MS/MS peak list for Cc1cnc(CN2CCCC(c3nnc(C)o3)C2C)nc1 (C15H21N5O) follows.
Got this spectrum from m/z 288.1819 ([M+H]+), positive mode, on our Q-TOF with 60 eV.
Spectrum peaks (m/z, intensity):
**Major [> 30 %]** 139.0878 [C7H11N2O+]	107.0610 [C6H7N2+]	108.0688 [C6H8N2+]	80.0501
**Moderate [5–30 %]** 109.0763 [C6H9N2+]	133.0768 [C8H9N2+]	95.0608 [C5H7N2+]	164.1191 [C9H14N3+]	121.0770 [C7H9N2+]	123.0923 [C7H11N2+]	136.0876 [C7H10N3+]	111.0558 [C5H7N2O+]	96.0818 [C6H10N+]	97.0766 [C5H9N2+]	147.0931 [C9H11N2+]	118.0535 [C7H6N2+]
CCS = 166.8
